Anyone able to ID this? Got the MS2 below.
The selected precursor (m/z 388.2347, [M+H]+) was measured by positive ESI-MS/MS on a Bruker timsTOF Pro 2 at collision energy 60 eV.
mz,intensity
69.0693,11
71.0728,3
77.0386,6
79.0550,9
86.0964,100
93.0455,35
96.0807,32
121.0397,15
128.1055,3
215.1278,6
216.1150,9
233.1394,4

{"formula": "C20H29N5O3", "smiles": "n1cc(C)ncc1C(=O)N1CC2CCC1CN2C(=O)C(NC(C)=O)C(C)(C)C"}
